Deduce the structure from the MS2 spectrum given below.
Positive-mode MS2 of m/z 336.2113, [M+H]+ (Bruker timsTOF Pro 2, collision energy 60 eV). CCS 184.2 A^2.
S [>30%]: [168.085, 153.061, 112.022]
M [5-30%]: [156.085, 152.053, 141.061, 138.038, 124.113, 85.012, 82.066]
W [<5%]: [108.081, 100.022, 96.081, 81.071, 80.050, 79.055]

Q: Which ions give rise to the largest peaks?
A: 168.085 C9H14NS+; 156.085 C8H14NS+; 153.061 C8H11NS+; 152.053 C8H10NS+; 138.038 C7H8NS+; 124.113 C8H14N+; 112.022 C5H6NS+; 82.066 C5H8N+
Q: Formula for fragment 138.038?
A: C7H8NS+
Q: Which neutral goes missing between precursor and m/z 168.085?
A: C9H16N2O
Q: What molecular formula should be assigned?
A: C18H29N3OS
Q: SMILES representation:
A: CC(C)(C)c1nc(CCNC(=O)C2CCCNC2C2CC2)cs1
